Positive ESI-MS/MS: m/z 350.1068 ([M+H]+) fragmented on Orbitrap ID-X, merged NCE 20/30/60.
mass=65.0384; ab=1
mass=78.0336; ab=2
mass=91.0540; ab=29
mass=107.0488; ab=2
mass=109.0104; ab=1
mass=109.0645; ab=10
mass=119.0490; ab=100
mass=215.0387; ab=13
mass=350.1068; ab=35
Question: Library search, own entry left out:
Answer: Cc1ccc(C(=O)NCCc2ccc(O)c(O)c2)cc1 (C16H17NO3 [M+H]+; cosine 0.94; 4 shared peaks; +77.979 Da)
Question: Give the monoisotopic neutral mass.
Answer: 349.0997
Question: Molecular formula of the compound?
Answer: C18H15N5OS
Question: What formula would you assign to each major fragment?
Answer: 215.0387 C10H7N4S+, 119.0490 C8H7O+, 91.0540 C7H7+
Question: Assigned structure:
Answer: c1cc2nnc(CNC(=O)c3ccccc3C)n2nc1-c1ccsc1
